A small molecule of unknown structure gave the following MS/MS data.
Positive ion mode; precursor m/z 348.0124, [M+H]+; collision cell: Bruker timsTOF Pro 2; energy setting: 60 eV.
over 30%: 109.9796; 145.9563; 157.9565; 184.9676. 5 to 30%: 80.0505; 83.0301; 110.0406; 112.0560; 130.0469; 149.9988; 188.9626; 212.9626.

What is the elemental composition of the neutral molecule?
C13H9Cl2F2N3O2
Putative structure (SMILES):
O=C(Nc1ncc(Cl)cc1Cl)c1oc(C2CC2)nc1C(F)F
